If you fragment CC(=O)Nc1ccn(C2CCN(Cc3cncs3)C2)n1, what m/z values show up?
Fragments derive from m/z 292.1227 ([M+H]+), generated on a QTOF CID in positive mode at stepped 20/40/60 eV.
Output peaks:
[68.050, 2%] = C4H6N+
[70.065, 3%] = C4H8N+
[70.995, 7%]
[82.066, 12%] = C5H8N+
[98.007, 100%] = C4H4NS+
[167.065, 12%] = C8H11N2S+
[223.065, 3%]
[250.112, 21%] = C11H16N5S+
[274.114, 2%] = C13H16N5S+
[292.123, 59%] = C13H18N5OS+
CCS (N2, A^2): 161.7
